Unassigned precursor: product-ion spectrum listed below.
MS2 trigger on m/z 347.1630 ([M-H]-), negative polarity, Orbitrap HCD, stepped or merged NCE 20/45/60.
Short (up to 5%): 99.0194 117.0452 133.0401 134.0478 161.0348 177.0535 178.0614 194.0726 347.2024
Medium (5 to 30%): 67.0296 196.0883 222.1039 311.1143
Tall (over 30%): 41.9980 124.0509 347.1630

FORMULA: C16H21FN6O2
SMILES: CC(C)c1nc(N2CCN(C(=O)c3cn(C)cn3)CC2)[nH]c(=O)c1F
